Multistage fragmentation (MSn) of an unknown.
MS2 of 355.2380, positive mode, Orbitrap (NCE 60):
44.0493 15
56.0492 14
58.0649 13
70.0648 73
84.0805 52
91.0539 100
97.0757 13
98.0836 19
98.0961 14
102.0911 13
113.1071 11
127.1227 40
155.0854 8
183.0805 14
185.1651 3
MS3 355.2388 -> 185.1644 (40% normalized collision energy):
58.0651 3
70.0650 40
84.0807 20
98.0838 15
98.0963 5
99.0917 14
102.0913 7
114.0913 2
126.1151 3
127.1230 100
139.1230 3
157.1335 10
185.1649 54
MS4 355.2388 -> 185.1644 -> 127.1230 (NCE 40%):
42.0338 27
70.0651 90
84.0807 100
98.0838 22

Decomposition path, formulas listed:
C22H31N2O2+ -(C12H10O)-> C10H21N2O+ -(C3H6O)-> C7H15N2+
Which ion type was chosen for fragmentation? [M+H]+. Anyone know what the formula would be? C22H30N2O2. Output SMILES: OCCCN1CCN(CCCOc2ccccc2-c2ccccc2)CC1. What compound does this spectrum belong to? 3-{4-[3-([1,1'-biphenyl]-2-yloxy)propyl]-1-piperazinyl}-1-propanol.
